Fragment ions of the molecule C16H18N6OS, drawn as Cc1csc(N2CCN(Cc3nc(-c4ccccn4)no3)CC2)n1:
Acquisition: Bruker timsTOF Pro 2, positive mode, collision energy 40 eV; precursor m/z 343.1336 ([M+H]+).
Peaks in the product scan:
{67.042, 3}, {80.050, 17}, {82.066, 57}, {114.037, 4}, {115.033, 49}, {117.029, 2}, {127.033, 4}, {139.033, 4}, {141.049, 100}, {143.045, 7}, {153.049, 9}, {155.052, 3}, {165.048, 3}, {167.065, 17}, {196.091, 35}, {198.086, 2}
